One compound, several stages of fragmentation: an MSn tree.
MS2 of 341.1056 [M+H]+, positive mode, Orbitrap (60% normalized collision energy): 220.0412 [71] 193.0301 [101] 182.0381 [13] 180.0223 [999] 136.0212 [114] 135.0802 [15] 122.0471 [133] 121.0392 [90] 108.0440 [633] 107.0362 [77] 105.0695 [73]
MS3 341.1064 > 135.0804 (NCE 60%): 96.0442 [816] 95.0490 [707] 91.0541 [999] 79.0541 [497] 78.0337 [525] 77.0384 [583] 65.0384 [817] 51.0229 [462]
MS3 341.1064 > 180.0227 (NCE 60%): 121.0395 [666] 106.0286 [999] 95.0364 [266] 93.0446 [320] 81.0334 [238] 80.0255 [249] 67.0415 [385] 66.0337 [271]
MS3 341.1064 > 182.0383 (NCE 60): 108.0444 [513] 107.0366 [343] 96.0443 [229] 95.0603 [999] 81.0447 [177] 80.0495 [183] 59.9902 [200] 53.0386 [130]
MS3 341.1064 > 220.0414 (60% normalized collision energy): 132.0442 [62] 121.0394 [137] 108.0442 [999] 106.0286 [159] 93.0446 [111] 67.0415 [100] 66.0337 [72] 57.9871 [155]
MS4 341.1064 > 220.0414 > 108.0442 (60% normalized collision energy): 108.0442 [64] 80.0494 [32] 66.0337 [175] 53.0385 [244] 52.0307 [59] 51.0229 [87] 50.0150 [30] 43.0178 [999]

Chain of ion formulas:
C17H17N4O2S+ -(C8H6N4OS)-> C9H11O+
C17H17N4O2S+ -(C8H9O)-> C9H8N4OS+
What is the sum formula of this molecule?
C17H16N4O2S
Structure, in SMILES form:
Cc1ccc(OCc2nn3c(-c4ccoc4C)nnc3s2)cc1C
